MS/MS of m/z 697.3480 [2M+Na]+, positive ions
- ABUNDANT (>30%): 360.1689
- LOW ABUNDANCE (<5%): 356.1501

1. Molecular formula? C20H23N3O2
2. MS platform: Bruker timsTOF Pro 2
3. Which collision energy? 20 eV
4. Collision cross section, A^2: 243.8
